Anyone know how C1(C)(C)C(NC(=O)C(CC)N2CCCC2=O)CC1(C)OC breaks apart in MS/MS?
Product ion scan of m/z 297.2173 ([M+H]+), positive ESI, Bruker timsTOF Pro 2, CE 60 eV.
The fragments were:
69.034:8 98.061:4 98.097:20 126.092:100
